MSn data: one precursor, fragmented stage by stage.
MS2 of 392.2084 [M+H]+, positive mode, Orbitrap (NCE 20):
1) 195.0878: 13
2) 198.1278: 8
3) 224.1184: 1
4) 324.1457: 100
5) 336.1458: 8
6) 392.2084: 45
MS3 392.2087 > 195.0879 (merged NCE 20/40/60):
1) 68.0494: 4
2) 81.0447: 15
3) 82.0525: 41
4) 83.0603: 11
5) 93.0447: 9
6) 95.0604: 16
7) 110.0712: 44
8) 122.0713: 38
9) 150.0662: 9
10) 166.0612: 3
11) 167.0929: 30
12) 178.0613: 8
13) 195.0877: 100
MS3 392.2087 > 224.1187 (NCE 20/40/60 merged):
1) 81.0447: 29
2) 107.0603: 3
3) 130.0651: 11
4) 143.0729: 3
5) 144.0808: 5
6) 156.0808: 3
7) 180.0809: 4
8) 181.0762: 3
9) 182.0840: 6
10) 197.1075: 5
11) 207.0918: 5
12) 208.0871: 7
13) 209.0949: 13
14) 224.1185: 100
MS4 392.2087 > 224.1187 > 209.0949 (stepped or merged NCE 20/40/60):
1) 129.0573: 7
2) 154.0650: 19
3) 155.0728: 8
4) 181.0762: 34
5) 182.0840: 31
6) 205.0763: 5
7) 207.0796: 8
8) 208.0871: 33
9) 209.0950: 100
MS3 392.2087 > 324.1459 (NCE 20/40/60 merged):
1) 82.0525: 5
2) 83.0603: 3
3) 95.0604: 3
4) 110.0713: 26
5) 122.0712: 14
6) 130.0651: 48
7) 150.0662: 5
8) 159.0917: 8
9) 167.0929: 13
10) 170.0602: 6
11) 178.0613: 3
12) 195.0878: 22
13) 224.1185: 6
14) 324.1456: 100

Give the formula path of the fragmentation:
C22H26N5O2+ -(C14H15N)-> C8H11N4O2+
C22H26N5O2+ -(C8H12N2O2)-> C14H14N3+ -(CH3)-> C13H11N3+
C22H26N5O2+ -(C5H8)-> C17H18N5O2+
Which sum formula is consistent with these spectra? C22H25N5O2. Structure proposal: C=CC(C)(C)C12CC3C(=O)NC(Cc4cnc[nH]4)C(=O)N3C1Nc1ccccc12. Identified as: 3,12-Dihydroroquefortine.
